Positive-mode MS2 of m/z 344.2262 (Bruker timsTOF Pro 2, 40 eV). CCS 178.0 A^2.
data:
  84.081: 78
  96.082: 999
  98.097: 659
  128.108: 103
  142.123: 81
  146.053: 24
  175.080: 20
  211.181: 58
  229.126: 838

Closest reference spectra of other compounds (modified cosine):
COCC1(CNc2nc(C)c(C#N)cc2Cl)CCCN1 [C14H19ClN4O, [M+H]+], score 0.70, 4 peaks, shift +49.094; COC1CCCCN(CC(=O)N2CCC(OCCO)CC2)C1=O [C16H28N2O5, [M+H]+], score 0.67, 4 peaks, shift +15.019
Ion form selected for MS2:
[M+H]+
Q: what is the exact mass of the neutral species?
343.2184
Candidate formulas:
C18H31ClFN3 (-0.4 ppm), C16H27F2N5O (+1.6 ppm), C14H32F2N3O2P (-3.2 ppm), C16H30FN5S (-4.9 ppm), C15H29N5O4 (-8.8 ppm); 16 CHNOPSFCl formulas within 10 ppm
Predicted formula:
C16H27F2N5O
Substructure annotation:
tertiary amine, morpholine, pyrrolidine
Structure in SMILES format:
C(F)(F)Cn1ncnc1CN1CCCC1CN1CC(C)OC(C)C1
